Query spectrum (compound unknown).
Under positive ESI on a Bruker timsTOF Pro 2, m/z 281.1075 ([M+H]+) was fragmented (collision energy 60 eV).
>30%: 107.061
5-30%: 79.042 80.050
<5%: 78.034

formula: C12H16N4O2S
smiles: CC(C)n1cc(S(=O)(=O)N(C)c2cccnc2)cn1
name: N-methyl-1-(propan-2-yl)-N-(pyridin-3-yl)-1H-pyrazole-4-sulfonamide
